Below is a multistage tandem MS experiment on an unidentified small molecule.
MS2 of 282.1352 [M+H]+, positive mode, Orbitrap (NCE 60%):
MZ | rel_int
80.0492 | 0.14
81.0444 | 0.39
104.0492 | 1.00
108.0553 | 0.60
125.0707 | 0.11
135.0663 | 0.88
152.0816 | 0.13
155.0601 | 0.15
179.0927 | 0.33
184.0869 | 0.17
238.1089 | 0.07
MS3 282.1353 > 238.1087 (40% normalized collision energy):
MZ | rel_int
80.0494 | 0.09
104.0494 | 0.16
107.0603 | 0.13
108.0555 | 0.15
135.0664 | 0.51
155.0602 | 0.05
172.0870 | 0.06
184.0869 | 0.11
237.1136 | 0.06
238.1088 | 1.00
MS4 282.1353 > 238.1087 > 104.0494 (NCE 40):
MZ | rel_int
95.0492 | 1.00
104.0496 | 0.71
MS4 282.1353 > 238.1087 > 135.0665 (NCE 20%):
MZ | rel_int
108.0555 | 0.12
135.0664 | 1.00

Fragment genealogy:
C15H16N5O+ -(C2H4O)-> C13H12N5+
Proposed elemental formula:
C15H15N5O
Write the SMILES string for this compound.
OCCn1cc(Nc2ccnc(-c3ccccc3)n2)cn1
